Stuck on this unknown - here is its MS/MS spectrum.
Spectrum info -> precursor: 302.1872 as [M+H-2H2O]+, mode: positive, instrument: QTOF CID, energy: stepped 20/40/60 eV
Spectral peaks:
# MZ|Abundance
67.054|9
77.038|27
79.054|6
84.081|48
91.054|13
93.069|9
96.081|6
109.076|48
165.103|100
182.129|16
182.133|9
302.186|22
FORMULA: C17H27N3O4
SMILES: COC1CC(C(=O)N2CCCC2)N(C(=O)CC2CCCC(=O)N2)C1
